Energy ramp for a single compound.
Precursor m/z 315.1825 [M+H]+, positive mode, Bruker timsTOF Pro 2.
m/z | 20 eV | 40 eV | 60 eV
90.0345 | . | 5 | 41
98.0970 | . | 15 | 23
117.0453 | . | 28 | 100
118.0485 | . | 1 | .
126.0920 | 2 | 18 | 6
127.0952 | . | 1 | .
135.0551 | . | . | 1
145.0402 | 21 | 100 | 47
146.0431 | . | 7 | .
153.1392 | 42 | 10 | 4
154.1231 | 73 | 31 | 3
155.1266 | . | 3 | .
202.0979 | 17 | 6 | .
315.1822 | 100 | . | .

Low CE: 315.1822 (C17H23N4O2+) most intense. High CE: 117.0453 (C7H5N2+) most intense.
Major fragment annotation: 202.0979 C11H12N3O+; 154.1231 C9H16NO+; 153.1392 C9H17N2+; 145.0402 C8H5N2O+; 126.0920 C7H12NO+; 117.0453 C7H5N2+; 98.0970 C6H12N+
Proposed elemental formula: C17H22N4O2
Putative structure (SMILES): O=C(NCCCN1CCCCCC1=O)c1cccc2[nH]ncc12
What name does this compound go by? N-[3-(2-oxoazepan-1-yl)propyl]-1H-indazole-4-carboxamide
